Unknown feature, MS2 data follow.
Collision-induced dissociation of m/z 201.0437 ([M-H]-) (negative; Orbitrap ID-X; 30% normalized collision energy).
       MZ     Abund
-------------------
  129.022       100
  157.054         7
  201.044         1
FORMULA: C8H11ClN2O2
SMILES: c1(Cl)c(C)nn(C(C)C(=O)O)c1C
